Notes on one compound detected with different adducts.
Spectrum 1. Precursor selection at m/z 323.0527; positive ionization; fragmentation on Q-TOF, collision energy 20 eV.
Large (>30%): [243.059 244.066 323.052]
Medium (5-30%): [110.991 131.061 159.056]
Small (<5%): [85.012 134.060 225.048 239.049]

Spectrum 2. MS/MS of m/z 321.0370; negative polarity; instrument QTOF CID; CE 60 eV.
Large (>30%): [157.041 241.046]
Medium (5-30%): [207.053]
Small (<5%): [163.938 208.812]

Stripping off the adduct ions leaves 322.0454 from 323.0527 as [M+H]+, 322.0443 from 321.0370 as [M-H]-.
1. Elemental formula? C14H14N2O3S2
2. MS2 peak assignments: from the [M-H]- precursor, 241.046 C13H9N2OS-; 157.041 C9H5N2O-
3. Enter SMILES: CS(=O)(=O)N1CCc2c(NC(=O)c3ccsc3)cccc21
4. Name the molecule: N-(1-methanesulfonyl-2,3-dihydro-1H-indol-4-yl)thiophene-3-carboxamide
